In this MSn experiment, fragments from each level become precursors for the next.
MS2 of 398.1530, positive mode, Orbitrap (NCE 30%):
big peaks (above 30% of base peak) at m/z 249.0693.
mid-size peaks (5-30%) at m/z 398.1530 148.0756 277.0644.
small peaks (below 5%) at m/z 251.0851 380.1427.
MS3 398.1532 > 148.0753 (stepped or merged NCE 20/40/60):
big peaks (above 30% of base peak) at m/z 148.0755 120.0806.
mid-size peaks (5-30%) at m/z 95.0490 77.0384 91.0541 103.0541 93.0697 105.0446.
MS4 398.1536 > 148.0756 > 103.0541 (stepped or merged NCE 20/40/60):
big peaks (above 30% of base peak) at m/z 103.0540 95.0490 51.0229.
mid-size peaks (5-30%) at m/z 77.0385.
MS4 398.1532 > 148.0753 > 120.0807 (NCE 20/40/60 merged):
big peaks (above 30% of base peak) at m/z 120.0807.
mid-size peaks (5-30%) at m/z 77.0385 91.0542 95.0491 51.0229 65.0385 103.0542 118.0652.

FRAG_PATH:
C21H24N3O3S+ -(C12H14N2O2S)-> C9H10NO+ -(CH3NO)-> C8H7+
C21H24N3O3S+ -(C12H14N2O2S)-> C9H10NO+ -(CO)-> C8H10N+
Precursor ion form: [M+H]+. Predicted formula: C21H23N3O3S. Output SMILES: COc1ccc(OC)c(Nc2nc(CC(=O)Nc3cccc(C)c3C)cs2)c1.
